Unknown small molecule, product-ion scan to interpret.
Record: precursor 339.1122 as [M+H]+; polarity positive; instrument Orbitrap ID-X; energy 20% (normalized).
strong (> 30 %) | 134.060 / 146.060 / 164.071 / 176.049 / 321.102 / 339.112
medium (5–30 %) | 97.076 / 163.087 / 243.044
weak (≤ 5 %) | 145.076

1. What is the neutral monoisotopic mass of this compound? 338.1049
2. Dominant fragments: 321.102 C14H17N4O3S+; 243.044 C9H11N2O4S+; 176.049 C5H10N3O2S+; 164.071 C9H10NO2+; 163.087 C9H11N2O+; 146.060 C9H8NO+; 134.060 C8H8NO+; 97.076 C5H9N2+
3. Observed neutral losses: H2O (water) to 321.102
4. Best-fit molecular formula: C14H18N4O4S
5. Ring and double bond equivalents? 8
6. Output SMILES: Cc1cnn(C)c1S(=O)(=O)NCC(Cc1ccccn1)C(=O)O
